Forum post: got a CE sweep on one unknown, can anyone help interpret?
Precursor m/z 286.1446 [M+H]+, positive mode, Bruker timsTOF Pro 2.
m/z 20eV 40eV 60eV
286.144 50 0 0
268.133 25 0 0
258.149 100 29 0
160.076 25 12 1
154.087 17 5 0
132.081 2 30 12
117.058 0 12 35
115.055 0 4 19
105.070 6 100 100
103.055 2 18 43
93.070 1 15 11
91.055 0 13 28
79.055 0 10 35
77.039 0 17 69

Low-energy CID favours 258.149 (C16H20NO2+), whereas high-energy CID favours 105.070 (C8H9+).
Question: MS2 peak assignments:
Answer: 268.133 C17H18NO2+; 258.149 C16H20NO2+; 160.076 C10H10NO+; 154.087 C8H12NO2+; 132.081 C9H10N+; 117.058 C8H7N+; 115.055 C9H7+; 105.070 C8H9+
Question: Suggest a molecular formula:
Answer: C17H19NO3
Question: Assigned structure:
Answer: O=C(O)C1CC12CCN(C(=O)C1Cc3ccccc31)CC2
